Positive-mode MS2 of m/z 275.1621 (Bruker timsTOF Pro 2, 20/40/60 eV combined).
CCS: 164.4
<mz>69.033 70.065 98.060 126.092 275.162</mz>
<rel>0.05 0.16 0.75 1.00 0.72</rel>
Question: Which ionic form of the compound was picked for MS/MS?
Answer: [M+H]+
Question: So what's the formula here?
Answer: C13H18N6O
Question: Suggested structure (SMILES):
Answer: Cc1cc(NCCCN2CCCC2=O)n2ncnc2n1
